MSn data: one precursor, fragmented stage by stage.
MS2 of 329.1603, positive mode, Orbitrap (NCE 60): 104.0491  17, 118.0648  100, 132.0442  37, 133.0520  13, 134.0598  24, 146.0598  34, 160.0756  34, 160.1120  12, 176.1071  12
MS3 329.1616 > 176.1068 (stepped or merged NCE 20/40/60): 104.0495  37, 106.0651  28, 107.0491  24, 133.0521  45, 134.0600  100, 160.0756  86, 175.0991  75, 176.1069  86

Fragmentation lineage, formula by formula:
C17H21N4O3+ -(C6H7N3O2)-> C11H14NO+
{"adduct": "[M+H]+", "formula": "C17H20N4O3", "name": "2-[(1-isopropyl-1H-indol-4-yl)oxy]-N-[(3-methyl-1,2,4-oxadiazol-5-yl)methyl]acetamide", "smiles": "Cc1noc(CNC(=O)COc2cccc3c2ccn3C(C)C)n1"}
